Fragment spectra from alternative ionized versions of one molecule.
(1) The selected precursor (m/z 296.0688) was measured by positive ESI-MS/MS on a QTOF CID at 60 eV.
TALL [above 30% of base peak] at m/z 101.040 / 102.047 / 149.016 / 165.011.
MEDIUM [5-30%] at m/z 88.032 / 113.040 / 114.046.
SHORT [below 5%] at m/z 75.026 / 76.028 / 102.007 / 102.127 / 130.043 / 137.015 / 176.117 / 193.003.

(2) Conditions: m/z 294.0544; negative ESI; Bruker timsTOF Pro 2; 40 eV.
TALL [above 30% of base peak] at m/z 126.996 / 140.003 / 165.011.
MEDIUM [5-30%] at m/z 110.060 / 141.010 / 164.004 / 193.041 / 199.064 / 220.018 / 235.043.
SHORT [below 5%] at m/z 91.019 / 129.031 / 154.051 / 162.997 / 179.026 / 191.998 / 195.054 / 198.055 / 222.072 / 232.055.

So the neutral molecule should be 295.0615 from 296.0688 as [M+H]+, 295.0617 from 294.0544 as [M-H]-.
Formula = C14H14ClNO4
Fragments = from the [M+H]+ precursor, 165.011 C9H6ClO+; 149.016 C9H6Cl+; 114.046 C9H6+; 102.047 C8H6+; 101.040 C8H5+
Smiles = CC(C(=O)O)N(C)C(=O)C1=Cc2cc(Cl)ccc2OC1
